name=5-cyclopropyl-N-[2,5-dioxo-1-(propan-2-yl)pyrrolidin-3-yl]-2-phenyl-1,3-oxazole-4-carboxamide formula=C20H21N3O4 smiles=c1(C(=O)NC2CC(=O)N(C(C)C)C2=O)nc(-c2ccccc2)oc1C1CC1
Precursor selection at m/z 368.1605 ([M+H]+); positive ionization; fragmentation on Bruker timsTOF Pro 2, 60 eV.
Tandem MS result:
77.0388 (9)  78.0340 (6)  81.0338 (6)  89.0391 (3)  103.0551 (45)  104.0504 (77)  105.0342 (6)  115.0551 (13)  116.0505 (20)  127.0548 (6)  128.0628 (15)  129.0706 (24)  142.0657 (4)  144.0456 (6)  156.0813 (16)  184.0766 (100)
